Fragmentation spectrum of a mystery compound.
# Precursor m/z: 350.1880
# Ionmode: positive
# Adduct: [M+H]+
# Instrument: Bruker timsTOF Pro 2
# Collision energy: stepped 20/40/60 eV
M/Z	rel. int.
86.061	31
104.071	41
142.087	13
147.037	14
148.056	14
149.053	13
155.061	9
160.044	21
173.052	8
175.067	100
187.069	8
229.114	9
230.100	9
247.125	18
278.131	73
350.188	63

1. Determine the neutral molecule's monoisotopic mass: 349.1802
2. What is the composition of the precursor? C18H25FN3O3+
3. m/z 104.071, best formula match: C4H10NO2+
4. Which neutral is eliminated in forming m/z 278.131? C4H8O
5. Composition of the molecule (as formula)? C18H24FN3O3
6. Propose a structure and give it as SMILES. CN(C)C(=O)COCC1CN(c2cccc(F)c2C#N)CC(C)(C)O1
